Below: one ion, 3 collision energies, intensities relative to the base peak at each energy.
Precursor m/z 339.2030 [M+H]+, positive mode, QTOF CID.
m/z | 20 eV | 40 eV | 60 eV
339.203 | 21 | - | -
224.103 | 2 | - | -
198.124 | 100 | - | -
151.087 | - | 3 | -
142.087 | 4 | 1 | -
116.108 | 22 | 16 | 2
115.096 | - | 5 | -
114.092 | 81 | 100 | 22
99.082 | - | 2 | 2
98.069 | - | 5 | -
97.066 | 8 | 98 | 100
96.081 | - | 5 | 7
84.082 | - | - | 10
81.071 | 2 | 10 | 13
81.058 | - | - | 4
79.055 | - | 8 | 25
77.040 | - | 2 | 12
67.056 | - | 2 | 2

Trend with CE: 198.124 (C9H16N3O2+) dominant early, 97.066 (C6H9O+) dominant late.
fragments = 198.124 C9H16N3O2+, 116.108 C6H14NO+, 114.092 C6H12NO+, 97.066 C6H9O+, 81.071 C6H9+, 79.055 C6H7+, 77.040 C6H5+
formula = C16H26N4O4
smiles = Cc1noc(C(NC(=O)NCC2CCCCO2)C2CCOCC2)n1
